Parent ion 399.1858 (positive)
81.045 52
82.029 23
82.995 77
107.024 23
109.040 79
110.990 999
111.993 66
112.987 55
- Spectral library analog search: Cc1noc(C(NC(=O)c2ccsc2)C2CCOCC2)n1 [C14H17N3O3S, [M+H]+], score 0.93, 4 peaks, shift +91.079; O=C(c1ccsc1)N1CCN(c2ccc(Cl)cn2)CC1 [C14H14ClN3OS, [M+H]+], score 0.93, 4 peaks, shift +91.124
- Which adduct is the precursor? [M+H]+
- MONOISOTOPIC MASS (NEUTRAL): 398.1776
- Formula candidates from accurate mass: C21H26N4O2S (+2.2 ppm), C15H31ClN4O4S (+7.7 ppm), C18H27ClF4N2O (+9.3 ppm); 105 CHNOPSFCl formulas within 10 ppm
- What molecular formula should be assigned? C21H26N4O2S
- Fragment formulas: 110.990 C5H3OS+; 109.040 C5H5N2O+; 82.995 C4H3S+
- Substructure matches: amide, piperidine, thiophene
- Resolved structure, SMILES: O=C(c1ccsc1)N1CCCC(C2CCN(C(=O)c3ccnnc3)CC2)CC1
- Common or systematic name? 4-[1-(pyridazine-4-carbonyl)piperidin-4-yl]-1-(thiophene-3-carbonyl)azepane
- Instrument: Bruker timsTOF Pro 2
- CE: 60 eV
- Collision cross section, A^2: 187.6
